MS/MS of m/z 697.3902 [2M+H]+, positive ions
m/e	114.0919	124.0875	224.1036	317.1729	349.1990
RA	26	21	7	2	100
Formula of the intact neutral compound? C16H24N6O3
What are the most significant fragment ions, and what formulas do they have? 349.1990 C16H25N6O3+, 224.1036 C10H14N3O3+, 124.0875 C6H10N3+, 114.0919 C6H12NO+
Identify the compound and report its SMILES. o1cc(C(=O)NCc2nn(CC)nc2C)nc1CN1CCC(OC)C1
MS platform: Bruker timsTOF Pro 2
Energy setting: 40 eV
Collision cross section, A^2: 248.6
